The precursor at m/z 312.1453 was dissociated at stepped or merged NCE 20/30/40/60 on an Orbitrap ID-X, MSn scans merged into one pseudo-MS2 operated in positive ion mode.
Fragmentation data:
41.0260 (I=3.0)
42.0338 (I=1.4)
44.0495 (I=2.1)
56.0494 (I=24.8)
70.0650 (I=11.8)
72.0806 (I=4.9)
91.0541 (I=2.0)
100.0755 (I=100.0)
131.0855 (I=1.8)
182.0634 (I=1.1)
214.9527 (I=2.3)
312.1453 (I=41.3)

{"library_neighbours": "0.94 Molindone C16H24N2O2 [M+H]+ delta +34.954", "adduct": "[M+H]+", "candidate_formulas": "C12H22FNO7 (0.0 ppm), C16H17N5O2 (-0.6 ppm), C10H23Cl2N7 (-3.8 ppm), C13H18FN5O3 (-4.3 ppm); 14 CHNOPSFCl formulas within 5 ppm", "formula": "C16H17N5O2", "fragments": "100.0755 C5H10NO+, 72.0806 C4H10N+, 70.0650 C4H8N+, 56.0494 C3H6N+, 41.0260 C2H3N+", "smiles": "N#Cc1cnn(-c2ccccc2)c1NC(=O)CN1CCOCC1"}
